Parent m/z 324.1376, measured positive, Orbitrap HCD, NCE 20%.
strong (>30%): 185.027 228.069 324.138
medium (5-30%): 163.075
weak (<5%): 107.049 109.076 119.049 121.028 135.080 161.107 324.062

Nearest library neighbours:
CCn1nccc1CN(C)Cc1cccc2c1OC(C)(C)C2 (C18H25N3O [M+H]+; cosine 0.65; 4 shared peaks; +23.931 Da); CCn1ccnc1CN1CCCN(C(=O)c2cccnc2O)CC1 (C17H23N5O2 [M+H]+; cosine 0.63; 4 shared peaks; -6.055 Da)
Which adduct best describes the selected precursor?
[M+H]+
Molecular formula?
C15H21N3O3S
Formula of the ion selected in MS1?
C15H22N3O3S+
For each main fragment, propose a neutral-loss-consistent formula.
228.069 C10H14NO3S+; 185.027 C8H9O3S+; 119.049 C8H7O+; 109.076 C6H9N2+
Rings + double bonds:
7
Does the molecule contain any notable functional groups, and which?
sulfonamide, benzene ring, pyrazole
Best-matching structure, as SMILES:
CCOc1ccc(S(=O)(=O)N(C)Cc2cnn(C)c2C)cc1
